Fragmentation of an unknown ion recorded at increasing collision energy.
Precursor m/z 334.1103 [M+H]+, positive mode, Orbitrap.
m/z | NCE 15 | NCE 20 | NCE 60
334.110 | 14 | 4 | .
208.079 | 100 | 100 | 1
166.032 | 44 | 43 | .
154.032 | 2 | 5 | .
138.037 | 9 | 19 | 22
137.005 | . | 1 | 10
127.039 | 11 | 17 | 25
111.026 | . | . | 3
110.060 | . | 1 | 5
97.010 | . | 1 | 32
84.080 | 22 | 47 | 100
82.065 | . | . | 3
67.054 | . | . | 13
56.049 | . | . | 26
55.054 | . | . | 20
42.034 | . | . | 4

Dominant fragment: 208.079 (C11H14NOS+) at low energy, 84.080 (C5H10N+) at high energy.
{"formula": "C17H19NO4S", "smiles": "Cc1cc(OC2CCN(C(=O)Cc3ccsc3)CC2)cc(=O)o1"}
